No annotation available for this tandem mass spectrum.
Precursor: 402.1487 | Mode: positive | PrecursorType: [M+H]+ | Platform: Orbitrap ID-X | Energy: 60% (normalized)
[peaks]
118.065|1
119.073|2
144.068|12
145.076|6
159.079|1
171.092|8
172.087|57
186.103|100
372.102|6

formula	C20H23N3O4S
smiles	COc1cc(S(=O)(=O)NC(C)c2ccc(-n3ccnc3)cc2)c(OC)cc1C
